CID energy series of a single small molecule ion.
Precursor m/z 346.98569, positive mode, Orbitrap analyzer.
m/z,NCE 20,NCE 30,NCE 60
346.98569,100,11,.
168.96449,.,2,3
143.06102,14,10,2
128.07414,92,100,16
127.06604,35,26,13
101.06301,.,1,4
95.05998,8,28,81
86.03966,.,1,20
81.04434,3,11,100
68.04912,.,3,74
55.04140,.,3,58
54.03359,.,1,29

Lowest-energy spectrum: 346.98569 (C12H13BrFN2O2S+) on top. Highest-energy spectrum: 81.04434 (C4H5N2+) on top.
adduct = [M+H]+
fragments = 128.07414 C6H9FN2+, 127.06604 C6H8FN2+, 95.05998 C5H7N2+, 81.04434 C4H5N2+
formula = C12H12BrFN2O2S
smiles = O=S(=O)(Cc1cnn(CCF)c1)c1ccccc1Br
